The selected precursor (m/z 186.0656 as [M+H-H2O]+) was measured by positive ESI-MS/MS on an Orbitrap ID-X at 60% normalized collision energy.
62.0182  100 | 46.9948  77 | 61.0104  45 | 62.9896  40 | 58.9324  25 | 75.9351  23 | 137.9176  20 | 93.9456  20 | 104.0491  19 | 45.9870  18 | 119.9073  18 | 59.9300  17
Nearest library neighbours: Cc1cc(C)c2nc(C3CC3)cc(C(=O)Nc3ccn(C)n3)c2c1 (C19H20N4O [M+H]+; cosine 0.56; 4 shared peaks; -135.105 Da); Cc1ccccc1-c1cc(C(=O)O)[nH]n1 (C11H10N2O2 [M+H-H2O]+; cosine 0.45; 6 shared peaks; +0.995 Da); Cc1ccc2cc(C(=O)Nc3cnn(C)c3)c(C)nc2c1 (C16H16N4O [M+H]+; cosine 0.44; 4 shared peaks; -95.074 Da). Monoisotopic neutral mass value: 203.0695. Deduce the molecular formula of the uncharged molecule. C10H9N3O2. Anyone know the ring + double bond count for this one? 8. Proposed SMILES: Cn1cc(-c2ncccc2C(=O)O)cn1.
